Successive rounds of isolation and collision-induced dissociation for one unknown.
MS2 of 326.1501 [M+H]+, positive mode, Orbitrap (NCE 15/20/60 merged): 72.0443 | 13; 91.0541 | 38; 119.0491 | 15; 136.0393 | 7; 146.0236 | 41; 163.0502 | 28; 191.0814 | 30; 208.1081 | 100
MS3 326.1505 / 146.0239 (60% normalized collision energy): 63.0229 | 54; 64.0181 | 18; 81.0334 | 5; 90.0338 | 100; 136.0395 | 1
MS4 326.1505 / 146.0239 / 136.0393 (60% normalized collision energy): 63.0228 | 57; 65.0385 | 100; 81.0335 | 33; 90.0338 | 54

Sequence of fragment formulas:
C18H20N3O3+, minus C10H16N2O gives C8H4NO2+
FORMULA: C18H19N3O3
SMILES: CN(C)C(=O)c1cccc(NC(=O)NC2COc3ccccc32)c1
